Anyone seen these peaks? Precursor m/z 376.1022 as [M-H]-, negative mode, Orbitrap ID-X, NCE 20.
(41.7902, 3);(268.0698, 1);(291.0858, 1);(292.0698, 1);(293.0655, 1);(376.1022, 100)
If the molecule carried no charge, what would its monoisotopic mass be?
377.1100
Formulas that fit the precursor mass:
C17H14F3N5O2 (-1.3 ppm), C10H23N3O10S (-2.5 ppm), C12H17F2N7O3S (+3.5 ppm); 60 CHNOPSFCl formulas within 5 ppm
What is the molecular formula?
C17H14F3N5O2
What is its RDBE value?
12
Structural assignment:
Cc1cc(NC(=O)c2cccc(C(F)(F)F)c2)n(-c2nc(=O)cc(C)[nH]2)n1
